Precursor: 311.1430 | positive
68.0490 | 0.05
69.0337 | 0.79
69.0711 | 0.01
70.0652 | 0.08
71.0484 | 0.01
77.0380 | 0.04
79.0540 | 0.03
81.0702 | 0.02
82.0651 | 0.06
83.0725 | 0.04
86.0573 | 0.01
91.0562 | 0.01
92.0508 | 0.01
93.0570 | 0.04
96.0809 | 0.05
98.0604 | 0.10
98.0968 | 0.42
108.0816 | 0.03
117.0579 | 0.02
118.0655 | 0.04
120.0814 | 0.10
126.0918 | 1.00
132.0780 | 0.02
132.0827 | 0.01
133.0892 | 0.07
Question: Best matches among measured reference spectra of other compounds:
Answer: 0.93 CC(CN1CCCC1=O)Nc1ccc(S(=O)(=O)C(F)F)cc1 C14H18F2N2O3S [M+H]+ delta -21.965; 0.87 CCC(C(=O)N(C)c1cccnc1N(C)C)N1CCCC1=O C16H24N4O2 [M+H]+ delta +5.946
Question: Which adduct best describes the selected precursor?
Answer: [M+H]+
Question: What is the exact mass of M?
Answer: 310.1351
Question: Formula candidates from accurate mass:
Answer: C15H22N2O3S (+2.0 ppm), C14H24ClFO4 (+3.3 ppm), C18H18F4 (+4.1 ppm), C12H26N2O3S2 (-8.9 ppm); 37 CHNOPSFCl formulas within 10 ppm
Question: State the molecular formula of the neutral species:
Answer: C15H22N2O3S
Question: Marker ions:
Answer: 70.0652 = pyrrolinium (proline/pyrrolidine immonium)
Question: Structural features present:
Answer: lactam, sulfone, aniline nitrogen, benzene ring
Question: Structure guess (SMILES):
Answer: CCS(=O)(=O)c1ccc(NC(C)CN2CCCC2=O)cc1
Question: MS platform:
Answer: Bruker timsTOF Pro 2
Question: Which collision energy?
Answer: 60 eV
Question: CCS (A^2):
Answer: 178.7
